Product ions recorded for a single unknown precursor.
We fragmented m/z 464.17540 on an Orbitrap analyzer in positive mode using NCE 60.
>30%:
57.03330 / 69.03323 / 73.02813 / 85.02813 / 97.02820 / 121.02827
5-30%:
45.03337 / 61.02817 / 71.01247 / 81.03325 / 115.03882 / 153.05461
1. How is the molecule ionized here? [M+NH4]+
2. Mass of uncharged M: 446.1424
3. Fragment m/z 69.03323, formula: C4H5O+
4. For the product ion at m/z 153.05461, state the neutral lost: C11H21NO9
5. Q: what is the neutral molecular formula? C19H26O12
6. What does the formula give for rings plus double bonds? 7
7. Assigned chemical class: Carbohydrates and carbohydrate conjugates
8. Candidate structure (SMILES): COC(=O)c1ccccc1OC1OC(COC2OCC(O)C(O)C2O)C(O)C(O)C1O
9. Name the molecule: Gaultherin
